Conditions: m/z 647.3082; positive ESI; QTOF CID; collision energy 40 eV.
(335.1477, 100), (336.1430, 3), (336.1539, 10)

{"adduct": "[2M+Na]+", "neutral_mass": "312.1586", "formula": "C17H20N4O2", "fragments": "335.1477 C17H20N4NaO2+"}
